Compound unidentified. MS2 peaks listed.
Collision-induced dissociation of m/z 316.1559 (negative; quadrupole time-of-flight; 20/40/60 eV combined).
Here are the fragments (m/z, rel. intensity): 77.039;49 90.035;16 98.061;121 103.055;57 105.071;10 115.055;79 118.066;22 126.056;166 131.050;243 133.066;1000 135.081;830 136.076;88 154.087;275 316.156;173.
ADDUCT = [M-H]-
NEUTRAL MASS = 317.1627
PRECURSOR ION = C18H22NO4-
FRAGMENTS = 154.087 C8H12NO2-, 136.076 C8H10NO-, 135.081 C9H11O-, 133.066 C9H9O-, 126.056 C6H8NO2-, 115.055 C9H7-, 103.055 C8H7-, 98.061 C5H8NO-
FORMULA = C18H23NO4
RDBE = 8
GROUPS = carboxylic acid; amide; benzene ring; pyrrolidine
NAME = 1-[3-(3-phenylpropoxy)pyrrolidine-1-carbonyl]cyclopropane-1-carboxylic acid
SMILES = O=C(O)C1(C(=O)N2CCC(OCCCc3ccccc3)C2)CC1
